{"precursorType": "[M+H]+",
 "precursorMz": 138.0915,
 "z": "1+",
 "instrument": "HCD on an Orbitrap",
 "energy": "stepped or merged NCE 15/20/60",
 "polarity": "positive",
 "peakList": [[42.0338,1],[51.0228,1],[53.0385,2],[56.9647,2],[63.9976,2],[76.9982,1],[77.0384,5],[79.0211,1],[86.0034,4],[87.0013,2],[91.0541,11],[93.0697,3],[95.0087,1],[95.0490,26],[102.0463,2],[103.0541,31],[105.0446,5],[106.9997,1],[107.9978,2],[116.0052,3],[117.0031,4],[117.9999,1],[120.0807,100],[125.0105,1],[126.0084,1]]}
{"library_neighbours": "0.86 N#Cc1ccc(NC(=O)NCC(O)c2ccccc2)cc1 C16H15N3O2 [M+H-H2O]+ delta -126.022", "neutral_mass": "137.0841", "formula": "C8H11NO", "diagnostic_ions": "91.0541 = benzyl/tropylium; 77.0384 = phenyl", "class": "Organonitrogen compounds / Amines", "name": "2-Amino-1-phenylethanol", "smiles": "c1cccc(C(O)CN)c1"}
